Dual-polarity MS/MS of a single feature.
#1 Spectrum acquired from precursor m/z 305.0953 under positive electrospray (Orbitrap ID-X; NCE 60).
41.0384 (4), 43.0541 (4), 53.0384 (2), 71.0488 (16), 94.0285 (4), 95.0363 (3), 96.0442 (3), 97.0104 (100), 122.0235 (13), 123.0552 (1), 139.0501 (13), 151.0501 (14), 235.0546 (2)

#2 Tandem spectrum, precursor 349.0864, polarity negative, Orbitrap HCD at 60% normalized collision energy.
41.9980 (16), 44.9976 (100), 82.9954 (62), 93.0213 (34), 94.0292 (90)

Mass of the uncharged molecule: 304.0880 from 305.0953 as [M+H]+; 304.0882 from 349.0864 as [M+HCOO]-.
Question: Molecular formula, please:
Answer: C15H16N2O3S
Question: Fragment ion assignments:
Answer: from the [M+H]+ precursor, 151.0501 C7H7N2O2+, 139.0501 C6H7N2O2+, 122.0235 C6H4NO2+, 97.0104 C5H5S+, 71.0488 C4H7O+
Question: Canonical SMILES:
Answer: c1cc(C(=O)NCc2cccs2)cc(OC2CCOC2)n1
